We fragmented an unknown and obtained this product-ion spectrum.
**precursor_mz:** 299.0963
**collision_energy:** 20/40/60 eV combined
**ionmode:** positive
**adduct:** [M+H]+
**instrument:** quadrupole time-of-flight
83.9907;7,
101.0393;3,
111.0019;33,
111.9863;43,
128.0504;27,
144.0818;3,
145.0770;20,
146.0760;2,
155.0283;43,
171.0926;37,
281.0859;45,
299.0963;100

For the [M+H]+ case the neutral comes to 299.0963 - 1.0073 = 298.0890 Da.
Neutral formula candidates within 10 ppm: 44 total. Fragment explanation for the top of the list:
C15H14N4OS +0.6 ppm, 100%
C12H15FN4O2S -3.2 ppm, 100%
C13H19N2O2PS -4.9 ppm, 100%
C14H19ClN2OS -5.5 ppm, 100%
C8H19N4O4PS +8.6 ppm, 99%
Result: C15H14N4OS (+0.6 ppm, RDBE 11). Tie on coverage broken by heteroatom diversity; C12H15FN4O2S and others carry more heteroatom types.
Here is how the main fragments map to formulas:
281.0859 C15H13N4S+, loss of water (H2O)
171.0926 C11H11N2+, loss of C4H4N2OS
155.0283 C6H7N2OS+, loss of C9H8N2
145.0770 C9H9N2+, loss of C6H6N2OS
128.0504 C9H6N+, loss of C6H9N3OS
111.9863 C4H2NOS+, loss of C11H13N3
111.0019 C4H3N2S+, loss of C11H12N2O
83.9907 C3H2NS+, loss of C12H13N3O
Fragment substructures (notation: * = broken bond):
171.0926 *CCNc1ccc2ccccc2n1
155.0283 *CCNC(=O)c1cscn1
145.0770 *Nc1ccc2ccccc2n1
128.0504 *c1ccc2ccccc2n1
Answer: C15H14N4OS, O=C(NCCNc1ccc2ccccc2n1)c1cscn1
